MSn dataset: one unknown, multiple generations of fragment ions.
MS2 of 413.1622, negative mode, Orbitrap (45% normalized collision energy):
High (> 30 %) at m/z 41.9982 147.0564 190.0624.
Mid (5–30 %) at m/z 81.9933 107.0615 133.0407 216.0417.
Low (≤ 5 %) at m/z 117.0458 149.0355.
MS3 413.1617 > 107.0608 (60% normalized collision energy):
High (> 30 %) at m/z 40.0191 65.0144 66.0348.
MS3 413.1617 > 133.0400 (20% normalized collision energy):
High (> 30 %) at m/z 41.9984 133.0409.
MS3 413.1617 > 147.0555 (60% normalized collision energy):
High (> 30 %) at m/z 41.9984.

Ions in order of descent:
C24H21N4O3- -(C18H14N2O3)-> C6H7N2-
C24H21N4O3- -(C17H16N2O2)-> C7H5N2O-
C24H21N4O3- -(C16H14N2O2)-> C8H7N2O-
adduct	[M-H]-
formula	C24H22N4O3
smiles	Cc1ccc(-c2cccc(CNC(=O)Nc3cccc(N4C(=O)CNC4=O)c3)c2)cc1
